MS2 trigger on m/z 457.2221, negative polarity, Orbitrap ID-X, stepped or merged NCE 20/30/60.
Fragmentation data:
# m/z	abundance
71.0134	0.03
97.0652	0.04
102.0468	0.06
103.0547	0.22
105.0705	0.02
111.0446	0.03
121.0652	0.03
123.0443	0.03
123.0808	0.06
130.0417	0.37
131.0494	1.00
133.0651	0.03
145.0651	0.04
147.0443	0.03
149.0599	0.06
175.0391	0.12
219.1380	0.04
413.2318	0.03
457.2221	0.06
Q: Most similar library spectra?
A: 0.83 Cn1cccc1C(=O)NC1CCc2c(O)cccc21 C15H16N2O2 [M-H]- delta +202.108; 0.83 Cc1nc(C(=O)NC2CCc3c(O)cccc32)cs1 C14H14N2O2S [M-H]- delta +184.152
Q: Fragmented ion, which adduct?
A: [M-H]-
Q: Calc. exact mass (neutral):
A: 458.2305
Q: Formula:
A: C26H34O7
Q: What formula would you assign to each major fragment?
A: 175.0391 C10H7O3-, 131.0494 C9H7O-, 130.0417 C9H6O-, 123.0808 C8H11O-, 103.0547 C8H7-
Q: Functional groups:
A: carboxylic acid; ester; methoxy; epoxide; prenyl
Q: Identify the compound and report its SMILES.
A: COC1C(OC(=O)C=CC=CC=CC=CC(=O)O)CCC2(CO2)C1C1(C)OC1CC=C(C)C
Q: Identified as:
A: fumagillin
Q: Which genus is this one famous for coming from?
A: Aspergillus
